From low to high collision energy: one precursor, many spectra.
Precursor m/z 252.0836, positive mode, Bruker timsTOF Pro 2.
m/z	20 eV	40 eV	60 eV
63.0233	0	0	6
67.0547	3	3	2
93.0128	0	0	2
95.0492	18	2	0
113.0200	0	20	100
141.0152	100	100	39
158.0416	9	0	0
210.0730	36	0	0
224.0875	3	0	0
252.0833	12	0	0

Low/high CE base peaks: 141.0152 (C7H3F2O+) / 113.0200 (C6H3F2+).
What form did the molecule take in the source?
[M+H-CH3OH]+
Fragment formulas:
210.0730 C11H10F2NO+; 141.0152 C7H3F2O+; 113.0200 C6H3F2+; 95.0492 C6H7O+
Chemical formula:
C14H15F2NO3
Write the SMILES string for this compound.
COC(=O)CC(NC(=O)c1ccc(F)cc1F)C1CC1
Common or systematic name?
methyl 3-cyclopropyl-3-[(2,4-difluorophenyl)formamido]propanoate
